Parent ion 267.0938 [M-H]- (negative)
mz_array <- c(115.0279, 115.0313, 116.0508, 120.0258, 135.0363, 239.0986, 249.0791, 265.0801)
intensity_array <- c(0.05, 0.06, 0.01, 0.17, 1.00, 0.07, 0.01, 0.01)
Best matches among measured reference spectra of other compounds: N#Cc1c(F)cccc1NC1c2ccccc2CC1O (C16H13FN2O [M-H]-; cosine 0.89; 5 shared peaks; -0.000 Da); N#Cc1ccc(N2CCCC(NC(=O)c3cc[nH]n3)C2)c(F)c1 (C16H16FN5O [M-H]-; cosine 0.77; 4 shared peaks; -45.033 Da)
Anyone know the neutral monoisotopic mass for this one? 268.1012
Elemental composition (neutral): C16H13FN2O
Inferred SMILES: C1(Nc2ccc(F)cc2C#N)c2ccccc2CC1O
Instrument: Bruker timsTOF Pro 2
Energy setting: 40 eV
Collision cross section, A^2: 160.6
